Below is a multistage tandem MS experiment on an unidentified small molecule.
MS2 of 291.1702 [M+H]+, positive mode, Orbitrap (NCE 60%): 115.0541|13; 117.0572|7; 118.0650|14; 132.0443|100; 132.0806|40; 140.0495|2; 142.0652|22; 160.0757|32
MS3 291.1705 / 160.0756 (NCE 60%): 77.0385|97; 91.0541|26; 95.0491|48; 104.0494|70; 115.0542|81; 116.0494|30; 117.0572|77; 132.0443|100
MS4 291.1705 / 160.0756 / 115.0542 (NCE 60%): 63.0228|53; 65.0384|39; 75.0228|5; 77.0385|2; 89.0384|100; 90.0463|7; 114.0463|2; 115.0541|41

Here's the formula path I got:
C16H23N2O3+, minus C6H13NO2 gives C10H10NO+, minus CH3NO gives C9H7+
1. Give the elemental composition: C16H22N2O3
2. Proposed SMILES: CCC(C)C(NC(=O)N1CCCc2ccccc21)C(=O)O
